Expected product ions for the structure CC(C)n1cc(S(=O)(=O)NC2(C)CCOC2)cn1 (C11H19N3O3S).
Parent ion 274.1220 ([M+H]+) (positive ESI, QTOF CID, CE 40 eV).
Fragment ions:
67.0549 / 0.02
69.0449 / 0.39
79.9802 / 0.06
85.0650 / 0.29
130.9915 / 0.45
148.0184 / 1.00
150.0134 / 0.05
